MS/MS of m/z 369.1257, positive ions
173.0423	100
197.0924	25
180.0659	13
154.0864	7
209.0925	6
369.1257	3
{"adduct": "[M+H]+", "candidate_formulas": "C13H17FN8O2S (+1.4 ppm), C21H21O4P (+1.8 ppm), C13H22F5O4P (+2.3 ppm), C20H20N2O3S (-2.8 ppm); 62 CHNOPSFCl formulas within 5 ppm", "formula": "C20H20N2O3S", "smiles": "COc1cc(NC(=O)NCc2ccccc2-c2ccsc2)cc(OC)c1", "instrument": "Orbitrap ID-X", "collision_energy": "20% (normalized)"}
